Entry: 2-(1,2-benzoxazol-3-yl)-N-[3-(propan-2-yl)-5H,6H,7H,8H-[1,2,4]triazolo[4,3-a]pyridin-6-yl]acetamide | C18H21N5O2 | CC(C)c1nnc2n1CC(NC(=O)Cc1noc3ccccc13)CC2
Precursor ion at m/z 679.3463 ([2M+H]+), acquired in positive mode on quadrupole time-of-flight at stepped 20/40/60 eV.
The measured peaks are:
STRONG (over 30%)	340.177
MEDIUM (5 to 30%)	207.124
WEAK (up to 5%)	164.119, 181.145
Collision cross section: 241.3
